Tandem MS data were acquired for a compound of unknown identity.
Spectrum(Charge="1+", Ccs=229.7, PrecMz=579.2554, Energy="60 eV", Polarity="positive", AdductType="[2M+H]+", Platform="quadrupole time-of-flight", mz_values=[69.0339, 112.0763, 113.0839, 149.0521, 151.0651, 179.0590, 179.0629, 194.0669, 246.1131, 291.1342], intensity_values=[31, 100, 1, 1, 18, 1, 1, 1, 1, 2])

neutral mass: 289.1227
fragments: 151.0651 C8H8FN2+, 112.0763 C6H10NO+, 69.0339 C4H5O+
formula: C15H16FN3O2
rdbe: 9
groups: lactam, benzene ring, aryl fluoride
smiles: Cc1ccc(-c2noc(C3CC(C)CC(=O)N3)n2)c(F)c1
name: (4S,6S)-6-[3-(2-fluoro-4-methylphenyl)-1,2,4-oxadiazol-5-yl]-4-methylpiperidin-2-one
